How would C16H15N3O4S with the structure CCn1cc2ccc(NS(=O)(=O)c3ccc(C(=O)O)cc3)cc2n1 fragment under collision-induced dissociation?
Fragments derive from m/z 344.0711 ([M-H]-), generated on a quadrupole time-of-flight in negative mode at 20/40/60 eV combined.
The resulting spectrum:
344.071:999[C16H14N3O4S-] 280.109:475 272.049:147[C13H10N3O2S-] 271.042:65 251.070:93 236.120:178 208.114:43 207.080:380 206.072:136 160.088:54[C9H10N3-] 158.072:35[C9H8N3-] 141.002:430[C6H5O2S-] 139.994:184 131.049:121 93.035:76[C6H5O-] 76.032:101[C6H4-]
CCS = 184.6
